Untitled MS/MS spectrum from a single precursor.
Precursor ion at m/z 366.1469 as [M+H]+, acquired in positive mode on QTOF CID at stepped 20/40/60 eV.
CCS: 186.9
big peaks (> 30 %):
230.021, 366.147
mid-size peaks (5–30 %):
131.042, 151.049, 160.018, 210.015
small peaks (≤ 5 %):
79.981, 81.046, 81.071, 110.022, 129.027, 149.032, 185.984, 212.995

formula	C15H22F3N3O2S
smiles	C1C2CCC(C)(C1NS(=O)(=O)c1cnn(CC(F)(F)F)c1)C2(C)C
